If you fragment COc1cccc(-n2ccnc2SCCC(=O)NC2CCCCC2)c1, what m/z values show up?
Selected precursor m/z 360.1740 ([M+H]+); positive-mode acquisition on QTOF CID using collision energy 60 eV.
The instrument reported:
LARGE [>30%]	99.002 [C3H3N2S+]	191.028 [C9H7N2OS+]	207.060 [C10H11N2OS+]
MEDIUM [5-30%]	71.990 [C2H2NS+]	108.057	117.058	133.053	148.076	163.033 [C8H7N2S+]	164.041 [C8H8N2S+]	175.033 [C9H7N2S+]	192.036 [C9H8N2OS+]
Ion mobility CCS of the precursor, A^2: 195.1
